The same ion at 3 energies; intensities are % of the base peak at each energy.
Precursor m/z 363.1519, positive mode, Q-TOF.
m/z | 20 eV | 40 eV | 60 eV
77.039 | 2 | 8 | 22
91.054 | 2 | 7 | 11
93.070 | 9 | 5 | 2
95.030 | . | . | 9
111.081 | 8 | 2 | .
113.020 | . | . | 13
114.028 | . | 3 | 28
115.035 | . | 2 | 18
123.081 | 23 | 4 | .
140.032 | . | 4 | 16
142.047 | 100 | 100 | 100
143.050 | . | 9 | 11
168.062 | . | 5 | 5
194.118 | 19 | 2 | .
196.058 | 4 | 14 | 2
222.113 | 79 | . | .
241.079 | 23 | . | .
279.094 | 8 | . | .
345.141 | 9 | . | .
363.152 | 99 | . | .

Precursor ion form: [M+H]+
Give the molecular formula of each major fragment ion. 241.079 C11H11F2N2O2+; 222.113 C12H16NO3+; 196.058 C10H8F2NO+; 194.118 C11H16NO2+; 142.047 C7H6F2N+; 140.032 C7H4F2N+; 123.081 C8H11O+; 115.035 C6H5F2+
What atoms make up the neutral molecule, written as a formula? C19H20F2N2O3
Structure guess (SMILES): C#CC(NC(=O)C1CC(=O)N(c2ccc(F)c(F)c2)C1)C1CCOCC1
